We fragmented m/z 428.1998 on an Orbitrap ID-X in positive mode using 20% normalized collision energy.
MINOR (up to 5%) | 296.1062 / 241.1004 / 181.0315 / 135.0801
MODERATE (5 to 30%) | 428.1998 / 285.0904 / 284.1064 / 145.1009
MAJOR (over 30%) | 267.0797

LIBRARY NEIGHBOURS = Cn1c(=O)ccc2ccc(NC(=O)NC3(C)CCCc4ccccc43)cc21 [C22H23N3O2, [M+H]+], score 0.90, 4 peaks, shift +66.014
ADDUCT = [M+H]+
FORMULA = C23H29N3O3S
PRECURSOR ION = C23H30N3O3S+
FRAGMENTS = 296.1062 C13H18N3O3S+, 284.1064 C12H18N3O3S+, 267.0797 C12H15N2O3S+, 241.1004 C11H17N2O2S+, 145.1009 C11H13+
SMILES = CN(C)S(=O)(=O)c1cccc2c1CCN(C(=O)NCC1(Cc3ccccc3)CC1)C2
